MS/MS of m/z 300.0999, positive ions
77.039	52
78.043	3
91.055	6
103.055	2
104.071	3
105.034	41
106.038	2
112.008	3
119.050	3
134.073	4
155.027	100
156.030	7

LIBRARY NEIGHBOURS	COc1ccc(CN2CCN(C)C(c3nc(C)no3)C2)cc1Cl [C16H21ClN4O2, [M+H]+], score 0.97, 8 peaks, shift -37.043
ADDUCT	[M+H]+
NEUTRAL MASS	299.0924
FORMULA	C14H18ClNO4
FRAGMENTS	155.027 C8H8ClO+, 119.050 C8H7O+, 105.034 C7H5O+, 91.055 C7H7+, 77.039 C6H5+
GROUPS	carboxylic acid; amide; methoxy; benzene ring; aryl chloride
SMILES	COc1ccc(CCC(=O)N(C)C(C)C(=O)O)cc1Cl
NAME	2-[3-(3-chloro-4-methoxyphenyl)-N-methylpropanamido]propanoic acid
INSTRUMENT	Bruker timsTOF Pro 2
COLLISION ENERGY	60 eV
CCS	168.2
